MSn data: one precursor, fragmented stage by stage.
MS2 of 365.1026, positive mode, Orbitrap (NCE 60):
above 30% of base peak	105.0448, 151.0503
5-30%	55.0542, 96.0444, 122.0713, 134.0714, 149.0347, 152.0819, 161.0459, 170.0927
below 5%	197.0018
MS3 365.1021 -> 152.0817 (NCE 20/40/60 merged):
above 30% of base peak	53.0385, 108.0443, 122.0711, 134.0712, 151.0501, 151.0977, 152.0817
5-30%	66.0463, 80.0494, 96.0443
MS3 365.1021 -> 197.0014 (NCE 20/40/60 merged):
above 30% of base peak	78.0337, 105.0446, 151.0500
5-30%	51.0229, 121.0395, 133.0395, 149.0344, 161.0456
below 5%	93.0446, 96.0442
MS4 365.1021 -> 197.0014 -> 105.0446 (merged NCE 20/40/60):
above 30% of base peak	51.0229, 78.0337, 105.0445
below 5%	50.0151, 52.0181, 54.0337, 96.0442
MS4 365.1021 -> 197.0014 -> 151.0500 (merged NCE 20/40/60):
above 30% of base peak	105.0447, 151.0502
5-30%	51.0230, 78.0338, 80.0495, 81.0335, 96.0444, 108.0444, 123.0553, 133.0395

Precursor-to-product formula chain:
C14H17N6O4S+ -(C7H7N3O3S)-> C7H10N3O+
C14H17N6O4S+ -(C7H12N4O)-> C7H5N2O3S+ -(CO3S)-> C6H5N2+
Adduct: [M+H]+. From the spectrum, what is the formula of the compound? C14H16N6O4S. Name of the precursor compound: 2-oxo-N-{[5-(oxolan-2-yl)-4H-1,2,4-triazol-3-yl]methyl}-2,3-dihydro-1H-1,3-benzodiazole-5-sulfonamide. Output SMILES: O=c1[nH]c2ccc(S(=O)(=O)NCc3nc(C4CCCO4)n[nH]3)cc2[nH]1.
